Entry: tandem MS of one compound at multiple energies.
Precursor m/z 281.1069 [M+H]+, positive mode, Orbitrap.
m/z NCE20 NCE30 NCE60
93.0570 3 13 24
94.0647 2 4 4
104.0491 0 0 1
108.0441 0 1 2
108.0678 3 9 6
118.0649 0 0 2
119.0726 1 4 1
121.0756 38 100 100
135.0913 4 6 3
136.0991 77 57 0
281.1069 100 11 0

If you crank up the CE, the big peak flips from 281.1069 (C12H17N4O2S+) to 121.0756 (C7H9N2+).
1. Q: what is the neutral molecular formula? C12H16N4O2S
2. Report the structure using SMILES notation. CCN(c1cccnc1C)S(=O)(=O)c1ccnn1C
